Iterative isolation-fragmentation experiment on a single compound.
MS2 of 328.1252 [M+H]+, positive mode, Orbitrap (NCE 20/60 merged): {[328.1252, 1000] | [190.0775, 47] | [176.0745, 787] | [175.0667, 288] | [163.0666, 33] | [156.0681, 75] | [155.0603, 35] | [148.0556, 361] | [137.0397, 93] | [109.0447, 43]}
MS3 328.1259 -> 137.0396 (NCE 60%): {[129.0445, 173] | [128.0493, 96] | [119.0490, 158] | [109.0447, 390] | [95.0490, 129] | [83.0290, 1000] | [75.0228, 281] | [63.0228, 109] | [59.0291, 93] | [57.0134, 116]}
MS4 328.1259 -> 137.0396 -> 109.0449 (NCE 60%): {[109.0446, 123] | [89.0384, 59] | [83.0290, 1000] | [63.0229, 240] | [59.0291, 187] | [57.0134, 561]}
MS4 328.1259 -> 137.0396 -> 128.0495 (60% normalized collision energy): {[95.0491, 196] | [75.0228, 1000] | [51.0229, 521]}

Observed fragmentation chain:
C18H16F2N3O+ -(C10H10FN3)-> C8H6FO+ -(CO)-> C7H6F+
FORMULA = C18H15F2N3O
SMILES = Cc1ccc(F)cc1C(=O)NCc1ccc(-n2ccnc2)c(F)c1
